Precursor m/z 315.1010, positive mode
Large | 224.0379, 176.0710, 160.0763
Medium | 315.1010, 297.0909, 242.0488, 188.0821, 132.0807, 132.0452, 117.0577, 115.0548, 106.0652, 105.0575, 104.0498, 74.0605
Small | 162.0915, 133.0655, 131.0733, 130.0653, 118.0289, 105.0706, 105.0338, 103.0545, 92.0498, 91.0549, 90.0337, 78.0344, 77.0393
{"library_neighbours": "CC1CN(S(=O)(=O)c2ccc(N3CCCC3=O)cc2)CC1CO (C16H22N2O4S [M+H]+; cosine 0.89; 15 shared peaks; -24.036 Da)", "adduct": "[M+H]+", "formula": "C13H18N2O5S", "fragments": "224.0379 C10H10NO3S+; 160.0763 C10H10NO+; 104.0498 C7H6N+", "name": "N-(1,3-dihydroxypropan-2-yl)-4-(2-oxopyrrolidin-1-yl)benzene-1-sulfonamide", "smiles": "O=C1CCCN1c1ccc(S(=O)(=O)NC(CO)CO)cc1", "instrument": "Bruker timsTOF Pro 2", "collision_energy": "20/40/60 eV combined", "ccs": "168.9"}
